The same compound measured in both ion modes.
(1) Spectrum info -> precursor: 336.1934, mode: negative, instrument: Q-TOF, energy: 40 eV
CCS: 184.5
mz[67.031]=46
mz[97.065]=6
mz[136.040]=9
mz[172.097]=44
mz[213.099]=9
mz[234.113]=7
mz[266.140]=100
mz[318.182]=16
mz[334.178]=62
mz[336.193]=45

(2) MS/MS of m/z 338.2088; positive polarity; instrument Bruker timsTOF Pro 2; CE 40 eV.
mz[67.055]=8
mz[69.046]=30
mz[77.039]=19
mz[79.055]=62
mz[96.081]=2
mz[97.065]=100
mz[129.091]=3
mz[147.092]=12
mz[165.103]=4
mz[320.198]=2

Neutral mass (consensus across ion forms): 337.2007 from 336.1934 as [M-H]-, 337.2015 from 338.2088 as [M+H]+
1. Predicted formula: C17H27N3O4
2. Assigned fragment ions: from the [M-H]- precursor, 318.182 C17H24N3O3-; 213.099 C10H15NO4-; 172.097 C8H14NO3-; 136.040 C7H6NO2-; 67.031 C3H3N2-
3. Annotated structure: COCC1(C(=O)NC2CC(Cn3cccn3)CC2O)CCOCC1
